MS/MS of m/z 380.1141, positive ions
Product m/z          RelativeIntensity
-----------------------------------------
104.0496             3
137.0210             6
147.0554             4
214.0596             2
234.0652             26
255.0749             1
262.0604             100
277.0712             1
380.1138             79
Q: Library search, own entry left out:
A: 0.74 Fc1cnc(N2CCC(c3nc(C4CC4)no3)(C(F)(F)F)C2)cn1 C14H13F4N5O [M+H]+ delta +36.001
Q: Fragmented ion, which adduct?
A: [M+H]+
Q: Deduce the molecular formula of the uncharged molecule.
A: C17H13F4N5O
Q: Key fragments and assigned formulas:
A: 234.0652 C9H8F4N3+, 147.0554 C8H7N2O+
Q: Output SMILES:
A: Fc1cnc(N2CCC(c3nc(-c4ccccc4)no3)(C(F)(F)F)C2)cn1
Q: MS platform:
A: Bruker timsTOF Pro 2
Q: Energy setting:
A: 20 eV
Q: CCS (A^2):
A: 180.1
